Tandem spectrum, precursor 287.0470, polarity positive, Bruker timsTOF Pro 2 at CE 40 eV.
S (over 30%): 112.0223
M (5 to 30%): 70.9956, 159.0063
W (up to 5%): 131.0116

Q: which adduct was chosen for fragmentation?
[M+H]+
Molecule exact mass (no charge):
286.0388
What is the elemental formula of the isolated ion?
C12H10F3N2OS+
Base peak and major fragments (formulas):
159.0063 C7H2F3O+, 131.0116 C6H2F3+
Assign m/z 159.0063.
C7H2F3O+
Identify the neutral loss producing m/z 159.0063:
C5H8N2S
Chemical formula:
C12H9F3N2OS
Sum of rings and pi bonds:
8
What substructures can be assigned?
amide; benzene ring; thiazole; aryl fluoride
Which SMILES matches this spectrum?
c1sc(C)nc1CNC(=O)c1c(F)ccc(F)c1F
Compound:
2,3,6-trifluoro-N-[(2-methyl-1,3-thiazol-4-yl)methyl]benzamide
